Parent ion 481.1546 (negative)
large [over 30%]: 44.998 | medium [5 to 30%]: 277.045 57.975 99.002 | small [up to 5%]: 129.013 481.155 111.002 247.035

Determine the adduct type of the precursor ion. [M+HCOO]-. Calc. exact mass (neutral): 436.1581. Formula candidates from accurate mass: C15H34ClN2O6PS (+0.1 ppm), C14H28Cl2F2N6O3 (-0.9 ppm), C12H29FN6O6S2 (-2.3 ppm), C20H25FN4O4S (-3.8 ppm); 109 CHNOPSFCl formulas within 5 ppm. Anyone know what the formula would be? C20H25FN4O4S. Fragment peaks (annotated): 277.045 C13H10FN2O2S-; 99.002 C3H3N2S-; 57.975 CNS-; 44.998 CHO2-. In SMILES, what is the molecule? CCOC(=O)N1CCN(C(=O)CSc2ncc(CO)n2Cc2ccc(F)cc2)CC1. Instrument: Orbitrap ID-X, MSn scans merged into one pseudo-MS2. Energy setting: merged NCE 15/20/40/60.
